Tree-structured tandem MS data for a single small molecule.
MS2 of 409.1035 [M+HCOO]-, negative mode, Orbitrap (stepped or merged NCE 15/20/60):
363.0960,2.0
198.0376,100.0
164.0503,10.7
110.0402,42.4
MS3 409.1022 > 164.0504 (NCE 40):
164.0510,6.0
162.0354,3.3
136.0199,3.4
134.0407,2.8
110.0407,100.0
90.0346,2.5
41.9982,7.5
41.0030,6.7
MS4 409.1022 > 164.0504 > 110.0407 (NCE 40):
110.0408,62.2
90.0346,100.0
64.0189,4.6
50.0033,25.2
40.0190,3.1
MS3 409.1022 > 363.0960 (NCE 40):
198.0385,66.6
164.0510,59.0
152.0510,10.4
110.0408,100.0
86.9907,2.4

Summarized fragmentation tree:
C19H19F2N2O4S- -(CH2O2)-> C18H17F2N2O2S-
FORMULA	C18H18F2N2O2S
SMILES	O=C(CCSCCC(=O)Nc1cccc(F)c1)Nc1cccc(F)c1
